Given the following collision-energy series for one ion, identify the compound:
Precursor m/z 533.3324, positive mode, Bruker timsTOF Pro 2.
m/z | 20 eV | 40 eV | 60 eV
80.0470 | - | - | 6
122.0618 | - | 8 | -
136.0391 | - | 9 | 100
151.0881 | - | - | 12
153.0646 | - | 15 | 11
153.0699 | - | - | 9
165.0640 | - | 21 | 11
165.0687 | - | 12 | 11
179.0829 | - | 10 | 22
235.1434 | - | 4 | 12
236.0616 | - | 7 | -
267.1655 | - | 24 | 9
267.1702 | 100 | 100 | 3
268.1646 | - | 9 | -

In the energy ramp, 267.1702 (C14H23N2O3+) starts as the base peak and 136.0391 (C7H6NO2+) ends as it.
What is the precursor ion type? [2M+H]+
Which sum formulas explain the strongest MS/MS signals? 267.1702 C14H23N2O3+, 235.1434 C13H19N2O2+, 179.0829 C9H11N2O2+, 165.0640 C8H9N2O2+, 153.0646 C7H9N2O2+, 151.0881 C8H11N2O+, 136.0391 C7H6NO2+
Which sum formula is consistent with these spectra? C14H22N2O3
Elucidated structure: N(CC(OC)C(C)(C)C)C(=O)c1ccn(C)c(=O)c1
